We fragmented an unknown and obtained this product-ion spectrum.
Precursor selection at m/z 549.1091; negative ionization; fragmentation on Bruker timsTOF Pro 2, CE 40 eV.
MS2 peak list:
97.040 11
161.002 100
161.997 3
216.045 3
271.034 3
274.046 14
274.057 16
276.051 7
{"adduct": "[2M-H]-", "formula": "C9H13N3O5S", "smiles": "C=CCN(CC(=O)O)S(=O)(=O)c1c(N)noc1C", "name": "2-[N-(prop-2-en-1-yl)-3-amino-5-methyl-1,2-oxazole-4-sulfonamido]acetic acid"}
